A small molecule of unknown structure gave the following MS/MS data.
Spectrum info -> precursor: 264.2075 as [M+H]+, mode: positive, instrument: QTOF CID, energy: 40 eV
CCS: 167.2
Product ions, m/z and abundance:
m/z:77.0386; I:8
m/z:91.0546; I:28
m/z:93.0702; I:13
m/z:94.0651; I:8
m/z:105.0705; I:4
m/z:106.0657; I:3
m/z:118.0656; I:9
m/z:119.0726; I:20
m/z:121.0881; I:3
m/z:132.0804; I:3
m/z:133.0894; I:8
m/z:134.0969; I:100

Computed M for [M+H]+: 264.2075 - 1.0073 = 263.2002
My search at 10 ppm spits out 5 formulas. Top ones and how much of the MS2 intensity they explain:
C15H25N3O +1.8 ppm, 100%
C12H26FN3O2 -2.6 ppm, 0%
C8H22FN9 +7.6 ppm, 65%
Fragment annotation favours C15H25N3O, with a +1.8 ppm error and RDBE of 5.
Breaking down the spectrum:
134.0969 C9H12N+, loss of C6H14N2O
133.0894 C9H11N+, loss of C6H15N2O
119.0726 C8H9N+, loss of C7H17N2O
118.0656 C8H8N+, loss of C7H18N2O
105.0705 C8H9+, loss of C7H17N3O
94.0651 C6H8N+, loss of C9H18N2O
93.0702 C7H9+, loss of C8H17N3O
91.0546 C7H7+, loss of C8H19N3O; benzyl/tropylium
77.0386 C6H5+, loss of C9H21N3O; phenyl
Taken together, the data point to C(=O)(C(N)CCC)N(C)Cc1cccc(N(C)C)c1 (C15H25N3O).
